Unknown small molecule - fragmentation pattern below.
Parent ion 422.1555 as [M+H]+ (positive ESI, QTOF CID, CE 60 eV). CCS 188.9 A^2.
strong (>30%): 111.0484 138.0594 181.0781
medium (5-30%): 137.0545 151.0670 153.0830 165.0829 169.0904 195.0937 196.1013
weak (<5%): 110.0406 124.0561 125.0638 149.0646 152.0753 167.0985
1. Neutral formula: C20H24FN3O4S
2. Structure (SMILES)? CC(=O)NCCc1ccc(S(=O)(=O)Nc2cc(F)cc(N3CCOCC3)c2)cc1
3. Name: N-[2-(4-{[3-fluoro-5-(morpholin-4-yl)phenyl]sulfamoyl}phenyl)ethyl]acetamide
